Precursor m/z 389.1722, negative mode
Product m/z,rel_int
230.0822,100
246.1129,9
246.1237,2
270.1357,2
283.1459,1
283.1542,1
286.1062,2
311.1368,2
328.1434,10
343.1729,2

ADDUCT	[M+HCOO]-
FORMULA	C19H24N2O4
FRAGMENTS	328.1434 C18H20N2O4-, 246.1129 C14H16NO3-, 230.0822 C13H12NO3-
RDBE	9
SMILES	COc1ccc(NC(=O)C2C3CCCC32)cc1OCC(=O)NC1CC1
INSTRUMENT	Bruker timsTOF Pro 2
COLLISION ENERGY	40 eV
CCS	194.6
